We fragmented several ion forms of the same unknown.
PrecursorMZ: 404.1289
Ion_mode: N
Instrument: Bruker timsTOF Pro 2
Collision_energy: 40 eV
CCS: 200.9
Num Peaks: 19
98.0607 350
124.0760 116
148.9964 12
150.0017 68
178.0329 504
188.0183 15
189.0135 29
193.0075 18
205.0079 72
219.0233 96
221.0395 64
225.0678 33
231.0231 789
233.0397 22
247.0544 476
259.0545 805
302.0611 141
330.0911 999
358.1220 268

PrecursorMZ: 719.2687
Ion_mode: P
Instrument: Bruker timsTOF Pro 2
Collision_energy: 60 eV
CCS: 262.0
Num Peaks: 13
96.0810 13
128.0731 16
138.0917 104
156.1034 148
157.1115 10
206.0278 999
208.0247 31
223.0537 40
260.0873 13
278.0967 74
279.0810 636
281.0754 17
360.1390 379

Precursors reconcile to 359.1307 from 404.1289 as [M+HCOO]-, 359.1307 from 719.2687 as [2M+H]+.
Formula:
C18H21N3O3S
MS2 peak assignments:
from the [M+HCOO]- precursor, 330.0911 C16H16N3O3S-, 259.0545 C13H11N2O2S-, 247.0544 C12H11N2O2S-, 231.0231 C11H7N2O2S-, 178.0329 C9H8NOS-
Give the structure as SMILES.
O=C1CCSc2ccc(C(=O)N3CC(NC(=O)C4CCC4)C3)cc2N1
